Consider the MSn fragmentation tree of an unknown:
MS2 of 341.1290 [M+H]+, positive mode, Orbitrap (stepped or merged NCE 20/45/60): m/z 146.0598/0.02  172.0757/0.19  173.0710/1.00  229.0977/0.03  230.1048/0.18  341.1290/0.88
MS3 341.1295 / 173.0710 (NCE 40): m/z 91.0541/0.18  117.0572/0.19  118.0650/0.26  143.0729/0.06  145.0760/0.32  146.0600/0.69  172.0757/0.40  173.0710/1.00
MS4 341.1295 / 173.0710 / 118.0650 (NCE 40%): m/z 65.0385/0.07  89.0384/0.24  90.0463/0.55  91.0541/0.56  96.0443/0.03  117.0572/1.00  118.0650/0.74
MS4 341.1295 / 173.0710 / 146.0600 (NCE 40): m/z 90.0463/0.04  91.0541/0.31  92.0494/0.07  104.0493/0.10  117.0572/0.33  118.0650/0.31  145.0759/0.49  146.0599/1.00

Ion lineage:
C19H18FN2O3+, minus C9H9FO2 gives C10H9N2O+, minus C2HNO gives C8H8N+
C19H18FN2O3+, minus C9H9FO2 gives C10H9N2O+, minus CHN gives C9H8NO+
{"formula": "C19H17FN2O3", "smiles": "CC(Oc1ccccc1F)C(=O)NCc1cncc(-c2ccco2)c1"}
